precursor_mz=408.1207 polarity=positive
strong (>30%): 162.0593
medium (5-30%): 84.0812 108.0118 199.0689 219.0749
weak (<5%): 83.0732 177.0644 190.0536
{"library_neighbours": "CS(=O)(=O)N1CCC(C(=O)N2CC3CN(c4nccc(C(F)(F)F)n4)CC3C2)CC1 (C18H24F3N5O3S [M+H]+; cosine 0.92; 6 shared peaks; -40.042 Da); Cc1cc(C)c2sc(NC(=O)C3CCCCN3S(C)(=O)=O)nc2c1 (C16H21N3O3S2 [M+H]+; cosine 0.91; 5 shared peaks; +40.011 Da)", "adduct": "[M+H]+", "neutral_mass": "407.1127", "candidate_formulas": "C16H20F3N3O4S (+1.9 ppm), C13H27ClFN3O4S2 (+4.6 ppm), C10H21Cl2F2N9O2 (-7.1 ppm); 170 CHNOPSFCl formulas within 10 ppm", "formula": "C16H20F3N3O4S", "precursor_ion": "C16H21F3N3O4S+", "smiles": "CC(=O)Nc1ccc(NC(=O)C2CCCN(S(C)(=O)=O)C2)c(C(F)(F)F)c1", "name": "N-[4-acetamido-2-(trifluoromethyl)phenyl]-1-methanesulfonylpiperidine-3-carboxamide", "instrument": "Bruker timsTOF Pro 2", "collision_energy": "40 eV", "ccs": "188.2"}
